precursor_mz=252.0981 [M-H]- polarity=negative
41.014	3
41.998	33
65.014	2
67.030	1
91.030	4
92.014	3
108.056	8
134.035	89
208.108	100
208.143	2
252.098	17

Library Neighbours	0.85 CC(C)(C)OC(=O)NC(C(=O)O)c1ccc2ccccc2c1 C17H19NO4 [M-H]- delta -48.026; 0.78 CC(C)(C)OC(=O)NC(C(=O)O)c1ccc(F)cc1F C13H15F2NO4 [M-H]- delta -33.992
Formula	C11H15N3O4
Fragments	208.108 C10H14N3O2-; 134.035 C6H4N3O-; 41.998 CNO-
Smiles	c1nc(NC(=O)OC(C)(C)C)nc(C)c1C(=O)O
Instrument	Orbitrap ID-X
Collision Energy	NCE 20/30/60 merged
